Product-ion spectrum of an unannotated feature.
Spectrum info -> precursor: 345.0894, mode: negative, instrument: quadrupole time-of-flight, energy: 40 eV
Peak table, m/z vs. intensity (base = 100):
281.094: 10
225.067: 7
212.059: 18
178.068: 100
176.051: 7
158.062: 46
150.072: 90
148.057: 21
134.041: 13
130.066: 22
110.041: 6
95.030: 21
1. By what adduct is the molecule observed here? [M-H]-
2. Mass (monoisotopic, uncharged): 346.0965
3. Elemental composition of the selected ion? C17H14FN2O5-
4. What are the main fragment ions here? 212.059 C12H8N2O2-, 178.068 C10H9FNO-, 158.062 C10H8NO-, 150.072 C9H9FN-, 148.057 C9H7FN-, 134.041 C8H5FN-, 130.066 C9H8N-, 95.030 C6H4F-
5. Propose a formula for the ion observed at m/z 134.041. C8H5FN-
6. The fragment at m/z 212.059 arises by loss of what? C5H6FO3
7. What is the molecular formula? C17H15FN2O5
8. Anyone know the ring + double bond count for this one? 11
9. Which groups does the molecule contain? carboxylic acid, amide, lactam, benzene ring, furan, aryl fluoride
10. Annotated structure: O=C(O)c1ccc(CNC(=O)c2cc(N3CCCC3=O)ccc2F)o1
